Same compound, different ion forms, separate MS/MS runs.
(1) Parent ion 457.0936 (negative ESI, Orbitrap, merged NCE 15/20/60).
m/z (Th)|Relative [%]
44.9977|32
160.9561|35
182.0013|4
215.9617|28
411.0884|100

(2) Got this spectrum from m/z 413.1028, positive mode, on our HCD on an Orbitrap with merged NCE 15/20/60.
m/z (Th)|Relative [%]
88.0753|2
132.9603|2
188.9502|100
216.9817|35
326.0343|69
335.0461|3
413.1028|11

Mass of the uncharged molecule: 412.0954 from 457.0936 as [M+HCOO]-, 412.0955 from 413.1028 as [M+H]+.
{"formula": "C19H22Cl2N2O4", "fragments": "from the [M+H]+ precursor, 326.0343 C15H14Cl2NO3+; 216.9817 C9H7Cl2O2+; 188.9502 C7H3Cl2O2+", "smiles": "C(NC(=O)c1cc(Cl)c(OCC)c(Cl)c1)C(c1ccco1)N1CCOCC1"}
